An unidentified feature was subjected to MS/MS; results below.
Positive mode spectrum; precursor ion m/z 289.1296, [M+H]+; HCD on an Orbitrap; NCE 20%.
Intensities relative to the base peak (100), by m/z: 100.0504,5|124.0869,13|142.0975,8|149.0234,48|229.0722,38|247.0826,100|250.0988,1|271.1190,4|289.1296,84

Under [M+H]+, neutral M equals 289.1296 - 1.0073 = 288.1223 Da.
A 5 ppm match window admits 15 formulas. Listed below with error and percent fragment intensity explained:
C14H16N4O3 +0.3 ppm, 99%
C12H18F2N4S +1.0 ppm, 92%
C7H22ClN6O2P -2.5 ppm, 87%
C9H17ClN8O +3.3 ppm, 77%
Peak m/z 271.1190 is consistent with C14H15N4O2+, a subformula of C14H16N4O3 but not of C12H18F2N4S.
Best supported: C14H16N4O3, mass error +0.3 ppm, RDBE 9.
Key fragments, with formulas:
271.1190 C14H15N4O2+, loss of water (H2O)
247.0826 C11H11N4O3+, loss of propene (C3H6)
229.0722 C11H9N4O2+, loss of C3H8O
149.0234 C8H5O3+, loss of C6H12N4
124.0869 C6H10N3+, loss of C8H7NO3
Output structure CC(C)n1ncnc1CNC(=O)c1cccc(C(=O)O)c1, formula C14H16N4O3.
